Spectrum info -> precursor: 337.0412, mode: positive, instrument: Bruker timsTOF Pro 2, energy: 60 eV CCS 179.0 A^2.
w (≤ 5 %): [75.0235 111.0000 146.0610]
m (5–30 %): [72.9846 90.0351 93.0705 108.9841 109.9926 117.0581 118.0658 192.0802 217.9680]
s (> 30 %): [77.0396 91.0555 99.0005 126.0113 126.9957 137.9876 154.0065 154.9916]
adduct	[M+H]+
neutral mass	336.0335
precursor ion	C15H14ClN2O3S+
fragments	154.0065 C7H5ClNO+; 126.0113 C6H5ClN+; 108.9841 C6H2Cl+; 91.0555 C7H7+; 77.0396 C6H5+
diagnostic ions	91.0555 = benzyl/tropylium; 77.0396 = phenyl
formula	C15H13ClN2O3S
rdbe	10
groups	amide; sulfonamide; benzene ring; aryl chloride
smiles	NS(=O)(=O)c1ccc(C(=O)N2Cc3ccccc3C2)c(Cl)c1
name	3-chloro-4-(2,3-dihydro-1H-isoindole-2-carbonyl)benzene-1-sulfonamide
